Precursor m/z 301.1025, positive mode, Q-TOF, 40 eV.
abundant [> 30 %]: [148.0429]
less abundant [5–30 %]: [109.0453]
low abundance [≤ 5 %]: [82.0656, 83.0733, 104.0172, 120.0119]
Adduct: [M+H]+
Formula: C13H17FN2O3S
Smiles: O=C(CN1CCS(=O)(=O)CC1)NCc1ccccc1F
